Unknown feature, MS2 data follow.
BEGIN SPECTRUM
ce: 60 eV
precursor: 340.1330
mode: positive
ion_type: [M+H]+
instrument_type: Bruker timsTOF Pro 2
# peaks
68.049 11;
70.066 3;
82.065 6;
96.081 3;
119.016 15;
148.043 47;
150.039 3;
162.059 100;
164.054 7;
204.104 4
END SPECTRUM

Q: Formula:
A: C15H21N3O4S
Q: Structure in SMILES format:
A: CCCCN(Cc1nc(-c2ccoc2)no1)C1CCS(=O)(=O)C1
Q: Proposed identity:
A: 3-[butyl({[3-(furan-3-yl)-1,2,4-oxadiazol-5-yl]methyl})amino]-1lambda6-thiolane-1,1-dione
